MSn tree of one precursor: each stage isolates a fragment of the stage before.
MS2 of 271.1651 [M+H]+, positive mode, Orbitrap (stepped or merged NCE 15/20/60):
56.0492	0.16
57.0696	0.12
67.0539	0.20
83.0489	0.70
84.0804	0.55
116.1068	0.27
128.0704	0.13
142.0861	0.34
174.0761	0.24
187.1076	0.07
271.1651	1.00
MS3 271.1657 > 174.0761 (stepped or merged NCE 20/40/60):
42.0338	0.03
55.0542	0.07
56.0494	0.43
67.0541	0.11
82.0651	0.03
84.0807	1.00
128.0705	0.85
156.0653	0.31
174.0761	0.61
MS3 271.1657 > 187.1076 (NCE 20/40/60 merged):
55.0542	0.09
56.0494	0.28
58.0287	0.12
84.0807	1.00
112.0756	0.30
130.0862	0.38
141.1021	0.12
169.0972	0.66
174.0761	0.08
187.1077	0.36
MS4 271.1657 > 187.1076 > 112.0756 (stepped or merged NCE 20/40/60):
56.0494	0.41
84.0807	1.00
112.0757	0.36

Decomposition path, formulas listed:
C13H23N2O4+ -(C5H8O)-> C8H15N2O3+ -(C2H5NO2)-> C6H10NO+
{"formula": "C13H22N2O4", "smiles": "CN(C(=O)N1CCCC(C(=O)O)C1)C1CCOCC1"}
